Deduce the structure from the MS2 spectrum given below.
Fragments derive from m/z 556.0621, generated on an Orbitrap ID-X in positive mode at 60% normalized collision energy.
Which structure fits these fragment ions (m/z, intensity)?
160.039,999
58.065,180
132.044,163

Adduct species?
[M+H]+
Best-matching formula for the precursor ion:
C22H18Cl2F6N3O3+
Interpreted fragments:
160.039 C9H6NO2+; 132.044 C8H6NO+
What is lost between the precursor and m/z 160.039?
C13H12Cl2F6N2O
Based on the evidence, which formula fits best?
C22H17Cl2F6N3O3
DBE:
12
State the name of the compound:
Fluralaner
Proposed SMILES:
Cc1cc(C2=NOC(c3cc(Cl)cc(Cl)c3)(C(F)(F)F)C2)ccc1C(=O)NCC(=O)NCC(F)(F)F
